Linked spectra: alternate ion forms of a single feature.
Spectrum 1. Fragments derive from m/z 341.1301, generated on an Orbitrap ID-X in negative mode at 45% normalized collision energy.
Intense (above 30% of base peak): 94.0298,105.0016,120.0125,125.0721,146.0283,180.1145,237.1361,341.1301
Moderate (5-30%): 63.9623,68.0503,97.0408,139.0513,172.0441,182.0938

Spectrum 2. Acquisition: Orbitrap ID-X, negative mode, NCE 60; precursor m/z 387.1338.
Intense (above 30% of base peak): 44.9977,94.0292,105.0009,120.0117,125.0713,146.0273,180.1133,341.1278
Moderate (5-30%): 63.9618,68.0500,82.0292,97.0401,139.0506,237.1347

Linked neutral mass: 342.1374 from 341.1301 as [M-H]-; 342.1356 from 387.1338 as [M+HCOO]-
- What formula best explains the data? C14H22N4O4S
- Fragment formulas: from the [M+HCOO]- precursor, 341.1278 C14H21N4O4S-, 180.1133 C9H14N3O-, 146.0273 C5H8NO2S-, 120.0117 C3H6NO2S-, 105.0009 C3H5O2S-
- Any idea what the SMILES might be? Cn1cc(N2CCC(NS(=O)(=O)C3CC3)CC2)c(=O)n(C)c1=O
